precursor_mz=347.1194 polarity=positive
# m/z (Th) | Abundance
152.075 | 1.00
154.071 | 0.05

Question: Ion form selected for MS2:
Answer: [M+H]+
Question: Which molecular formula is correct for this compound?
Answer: C15H23ClN2O3S
Question: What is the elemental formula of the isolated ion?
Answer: C15H24ClN2O3S+
Question: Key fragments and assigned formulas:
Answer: 152.075 C5H14NO2S+
Question: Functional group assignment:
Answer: sulfone, urea, benzene ring, aryl chloride
Question: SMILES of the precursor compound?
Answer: CC(CS(C)(=O)=O)N(C)C(=O)NCCCc1ccc(Cl)cc1
Question: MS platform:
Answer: Bruker timsTOF Pro 2
Question: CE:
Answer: 20 eV
Question: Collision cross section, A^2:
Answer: 173.4
